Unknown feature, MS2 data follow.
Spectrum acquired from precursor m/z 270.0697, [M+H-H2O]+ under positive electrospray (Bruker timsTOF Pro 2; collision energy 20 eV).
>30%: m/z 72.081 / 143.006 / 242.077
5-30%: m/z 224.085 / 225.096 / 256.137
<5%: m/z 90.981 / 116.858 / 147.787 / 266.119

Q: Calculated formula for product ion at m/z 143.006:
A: C7H5ClF+
Q: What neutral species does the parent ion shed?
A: CO (carbon monoxide) to 242.077
Q: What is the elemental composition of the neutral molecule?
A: C13H15ClFNO3
Q: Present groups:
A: carboxylic acid, amide, benzene ring, aryl fluoride, aryl chloride
Q: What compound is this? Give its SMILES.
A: CC(C)(CNC(=O)Cc1c(F)cccc1Cl)C(=O)O
